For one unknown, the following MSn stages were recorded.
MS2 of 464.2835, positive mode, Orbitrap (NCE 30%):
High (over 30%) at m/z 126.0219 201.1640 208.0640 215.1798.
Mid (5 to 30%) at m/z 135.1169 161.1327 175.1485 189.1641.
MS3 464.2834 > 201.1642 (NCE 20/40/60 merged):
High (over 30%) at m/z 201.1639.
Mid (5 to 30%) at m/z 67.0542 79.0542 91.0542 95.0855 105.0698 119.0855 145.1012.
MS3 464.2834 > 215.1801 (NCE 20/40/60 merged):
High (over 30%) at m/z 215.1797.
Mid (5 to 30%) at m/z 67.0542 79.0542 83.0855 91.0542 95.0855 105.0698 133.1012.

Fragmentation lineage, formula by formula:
C26H42NO4S+ -(C11H21NO4S)-> C15H21+
C26H42NO4S+ -(C10H19NO4S)-> C16H23+
Question: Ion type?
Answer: [M+H-2H2O]+
Question: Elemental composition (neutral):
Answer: C26H45NO6S
Question: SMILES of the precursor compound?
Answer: CC(CCC(=O)NCCS(=O)(=O)O)C1CCC2C3C(O)CC4CC(O)CCC4(C)C3CCC12C
Question: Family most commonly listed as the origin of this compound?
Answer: Hominidae
